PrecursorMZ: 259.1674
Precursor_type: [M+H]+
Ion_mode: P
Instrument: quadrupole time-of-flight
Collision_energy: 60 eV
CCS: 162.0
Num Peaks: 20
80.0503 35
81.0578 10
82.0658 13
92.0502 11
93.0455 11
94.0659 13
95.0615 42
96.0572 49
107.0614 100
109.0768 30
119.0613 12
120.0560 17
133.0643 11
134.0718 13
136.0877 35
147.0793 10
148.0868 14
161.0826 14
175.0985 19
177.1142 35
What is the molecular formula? C13H18N6. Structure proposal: Cc1cc(N(C)C)nc(N2CC(n3cccn3)C2)n1. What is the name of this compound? N,N,6-trimethyl-2-[3-(1H-pyrazol-1-yl)azetidin-1-yl]pyrimidin-4-amine.
